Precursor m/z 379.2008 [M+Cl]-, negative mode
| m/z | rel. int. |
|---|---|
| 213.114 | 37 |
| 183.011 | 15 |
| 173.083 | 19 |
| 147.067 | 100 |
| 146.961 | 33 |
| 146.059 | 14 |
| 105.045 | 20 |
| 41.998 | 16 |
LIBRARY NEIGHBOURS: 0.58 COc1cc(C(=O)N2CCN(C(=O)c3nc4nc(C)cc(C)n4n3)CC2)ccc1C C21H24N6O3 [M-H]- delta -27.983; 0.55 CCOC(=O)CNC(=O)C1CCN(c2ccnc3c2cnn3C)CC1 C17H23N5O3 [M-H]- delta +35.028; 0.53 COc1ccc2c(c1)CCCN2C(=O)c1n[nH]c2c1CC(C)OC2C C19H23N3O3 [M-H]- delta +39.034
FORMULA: C18H28N6O
PRECURSOR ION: C18H28ClN6O-
DIAGNOSTIC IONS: 41.998 = cyanate
SMILES: CCN(CC)CC(=O)NCC1CC(Nc2ncnc3cc(C)[nH]c23)C1
INSTRUMENT: Orbitrap ID-X
COLLISION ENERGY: NCE 60%
